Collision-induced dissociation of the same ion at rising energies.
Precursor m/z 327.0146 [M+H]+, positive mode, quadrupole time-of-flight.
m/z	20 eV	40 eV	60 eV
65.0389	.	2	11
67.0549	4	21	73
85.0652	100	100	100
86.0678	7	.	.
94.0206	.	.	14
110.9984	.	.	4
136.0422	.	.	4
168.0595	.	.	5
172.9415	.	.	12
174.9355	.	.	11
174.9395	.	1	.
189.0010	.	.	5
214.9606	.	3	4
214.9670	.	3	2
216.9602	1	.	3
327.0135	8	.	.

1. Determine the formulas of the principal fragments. 172.9415 C6H3BrF+, 94.0206 C6H3F+, 85.0652 C5H9O+, 67.0549 C5H7+, 65.0389 C5H5+
2. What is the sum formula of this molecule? C13H12BrFN2O2
3. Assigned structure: c1(-c2noc(C3CCCCO3)n2)ccc(Br)c(F)c1
